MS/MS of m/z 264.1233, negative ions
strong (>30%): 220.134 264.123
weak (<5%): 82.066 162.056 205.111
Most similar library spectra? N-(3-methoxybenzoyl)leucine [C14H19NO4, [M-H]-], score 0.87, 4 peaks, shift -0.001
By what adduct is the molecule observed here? [M-H]-
Formula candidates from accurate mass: C8H20N5O3P (+0.8 ppm), C15H20FNS (+2.0 ppm), C12H21F2NOS (-2.3 ppm), C14H19NO4 (-3.1 ppm); 6 CHNOPSFCl formulas within 5 ppm
What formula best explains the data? C14H19NO4
Determine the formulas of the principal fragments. 220.134 C13H18NO2-
Characteristic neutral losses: CO2 (carbon dioxide) to 220.134
Double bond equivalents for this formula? 6
Which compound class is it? Amino acids, peptides, and analogues
Predicted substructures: carboxylic acid, amide, methoxy, benzene ring
Which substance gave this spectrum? (2R)-2-[(4-methoxyphenyl)formamido]-4-methylpentanoic acid
Deduced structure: c1(OC)ccc(C(=O)NC(CC(C)C)C(=O)O)cc1
Which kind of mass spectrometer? Orbitrap ID-X
CE: NCE 20
